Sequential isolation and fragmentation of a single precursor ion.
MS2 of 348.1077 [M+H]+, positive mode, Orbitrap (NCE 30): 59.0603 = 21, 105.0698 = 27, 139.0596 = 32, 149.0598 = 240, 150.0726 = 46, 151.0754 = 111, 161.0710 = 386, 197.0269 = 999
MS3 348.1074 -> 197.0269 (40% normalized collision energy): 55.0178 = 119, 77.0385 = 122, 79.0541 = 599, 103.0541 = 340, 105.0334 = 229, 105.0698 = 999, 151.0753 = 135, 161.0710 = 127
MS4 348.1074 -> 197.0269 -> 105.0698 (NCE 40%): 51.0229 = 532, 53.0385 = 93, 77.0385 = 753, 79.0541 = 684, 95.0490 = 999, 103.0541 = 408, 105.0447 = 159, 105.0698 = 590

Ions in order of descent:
C15H20F2NO4S+ -(C6H11F2NO)-> C9H9O3S+ -(CO3S)-> C8H9+
Question: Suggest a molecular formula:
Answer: C15H19F2NO4S
Question: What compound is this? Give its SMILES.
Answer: O=S(=O)(c1ccc2c(c1)CCCO2)N1CCOCC1CC(F)F
